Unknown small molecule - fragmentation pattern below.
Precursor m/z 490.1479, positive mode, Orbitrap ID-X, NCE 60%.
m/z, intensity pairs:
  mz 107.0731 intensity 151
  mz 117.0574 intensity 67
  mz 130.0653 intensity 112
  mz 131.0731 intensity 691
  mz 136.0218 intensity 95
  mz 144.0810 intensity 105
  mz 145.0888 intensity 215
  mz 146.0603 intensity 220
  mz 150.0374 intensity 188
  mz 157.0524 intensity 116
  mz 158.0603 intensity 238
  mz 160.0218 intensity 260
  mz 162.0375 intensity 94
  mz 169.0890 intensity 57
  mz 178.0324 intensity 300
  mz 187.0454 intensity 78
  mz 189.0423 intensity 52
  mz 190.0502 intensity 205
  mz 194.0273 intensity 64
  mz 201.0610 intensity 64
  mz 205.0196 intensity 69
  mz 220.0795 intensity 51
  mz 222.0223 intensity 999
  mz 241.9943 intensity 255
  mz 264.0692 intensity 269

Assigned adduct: [M+H]+. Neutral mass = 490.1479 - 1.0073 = 489.1406 Da.
With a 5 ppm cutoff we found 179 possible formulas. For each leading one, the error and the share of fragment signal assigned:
C18H22F3N7O4S 0.0 ppm, 100%
C21H32NO6PS2 -0.5 ppm, 100%
C22H32ClNO5S2 -0.9 ppm, 100%
C23H25ClFN5O2S +1.0 ppm, 100%
C23H27N3O5S2 +2.9 ppm, 100%
Fragment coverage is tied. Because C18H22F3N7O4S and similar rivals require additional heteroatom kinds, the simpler C23H27N3O5S2 is chosen (+2.9 ppm; RDBE 12).
Sub-formulas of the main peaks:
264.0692 C13H14NO3S+, loss of C10H14N2O2S
220.0795 C12H14NOS+, loss of C11H14N2O4S
Conclusion: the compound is S(=O)(=O)(CCC)c1c(S(=O)(=O)CCC)c2c(C)cccn2c1C(=O)NN=Cc1ccccc1, formula C23H27N3O5S2.
